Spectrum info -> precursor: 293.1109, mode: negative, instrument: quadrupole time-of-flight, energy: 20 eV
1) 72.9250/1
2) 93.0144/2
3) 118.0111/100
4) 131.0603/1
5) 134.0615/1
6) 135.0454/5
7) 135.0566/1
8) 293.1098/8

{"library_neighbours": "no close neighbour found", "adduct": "[M-H]-", "neutral_mass": "294.1180", "formula": "C15H16F2N2O2", "fragments": "118.0111 C4H2F2NO-", "groups": "amide; benzene ring", "smiles": "Cc1ccc(C(=O)NC(C)(C)c2cc(C(F)F)on2)cc1", "name": "N-{2-[5-(difluoromethyl)-1,2-oxazol-3-yl]propan-2-yl}-4-methylbenzamide"}
